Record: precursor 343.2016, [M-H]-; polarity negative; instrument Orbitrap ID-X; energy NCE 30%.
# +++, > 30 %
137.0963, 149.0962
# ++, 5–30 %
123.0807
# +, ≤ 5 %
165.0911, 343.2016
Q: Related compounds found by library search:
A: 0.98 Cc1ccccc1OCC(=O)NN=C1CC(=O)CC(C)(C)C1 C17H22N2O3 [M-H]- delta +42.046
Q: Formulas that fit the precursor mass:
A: C15H29ClN6O (-0.8 ppm), C20H28N2O3 (-3.2 ppm), C11H30FN6O3P (-3.6 ppm), C18H27F3N2O (+3.9 ppm); 14 CHNOPSFCl formulas within 5 ppm
Q: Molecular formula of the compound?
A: C20H28N2O3
Q: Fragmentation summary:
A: 149.0962 C10H13O-, 137.0963 C9H13O-, 123.0807 C8H11O-
Q: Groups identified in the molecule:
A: amide; ketone; benzene ring
Q: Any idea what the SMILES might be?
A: Cc1ccc(C(C)C)c(OCC(=O)NN=C2CC(=O)CC(C)(C)C2)c1
Q: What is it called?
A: N'-[(1Z)-3,3-dimethyl-5-oxocyclohexylidene]-2-[5-methyl-2-(propan-2-yl)phenoxy]acetohydrazide
